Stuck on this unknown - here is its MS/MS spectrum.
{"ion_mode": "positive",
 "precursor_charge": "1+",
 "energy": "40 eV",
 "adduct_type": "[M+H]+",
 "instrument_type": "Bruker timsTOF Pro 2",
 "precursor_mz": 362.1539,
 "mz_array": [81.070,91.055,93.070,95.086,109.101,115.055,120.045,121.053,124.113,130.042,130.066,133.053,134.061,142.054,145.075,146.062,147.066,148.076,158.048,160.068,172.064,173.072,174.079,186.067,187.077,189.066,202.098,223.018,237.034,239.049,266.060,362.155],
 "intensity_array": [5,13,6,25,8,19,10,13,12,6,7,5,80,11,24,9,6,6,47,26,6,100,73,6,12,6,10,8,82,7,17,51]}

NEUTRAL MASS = 361.1460
PRECURSOR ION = C18H24N3O3S+
FRAGMENTS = 174.079 C10H10N2O+, 173.072 C10H9N2O+, 158.048 C9H6N2O+, 145.075 C9H9N2+, 95.086 C7H11+
FORMULA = C18H23N3O3S
RDBE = 9
GROUPS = methoxy, sulfonamide, benzene ring, pyrazole
SMILES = COc1ccccc1-n1cc(S(=O)(=O)N2CC3(CCCCC3)C2)cn1
NAME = 2-{[1-(2-methoxyphenyl)-1H-pyrazol-4-yl]sulfonyl}-2-azaspiro[3.5]nonane
